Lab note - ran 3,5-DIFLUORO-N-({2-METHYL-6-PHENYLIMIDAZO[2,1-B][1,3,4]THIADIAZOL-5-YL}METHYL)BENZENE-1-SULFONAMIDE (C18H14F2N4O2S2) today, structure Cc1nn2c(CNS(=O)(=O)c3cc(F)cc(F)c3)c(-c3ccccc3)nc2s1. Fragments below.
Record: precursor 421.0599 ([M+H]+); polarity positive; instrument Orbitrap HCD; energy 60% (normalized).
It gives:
117.0568: 11
128.0495: 9
146.0596: 16
187.0323: 92
202.0433: 100 C10H8N3S+
215.1122: 12
216.0590: 16 C11H10N3S+
228.0593: 43 C12H10N3S+
